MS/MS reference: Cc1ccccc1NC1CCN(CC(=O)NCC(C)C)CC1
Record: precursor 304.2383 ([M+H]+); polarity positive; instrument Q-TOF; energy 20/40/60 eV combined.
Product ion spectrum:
<pre>
84.081 (0.04) "C5H10N+"
86.097 (0.21) "C5H12N+"
96.081 (0.70) "C6H10N+"
98.096 (0.03) "C6H12N+"
124.076 (0.06) "C7H10NO+"
143.119 (0.10) "C7H15N2O+"
160.113 (0.06) "C11H14N+"
197.166 (1.00) "C11H21N2O+"
203.155 (0.03) "C13H19N2+"
304.239 (0.35) "C18H30N3O+"
</pre>
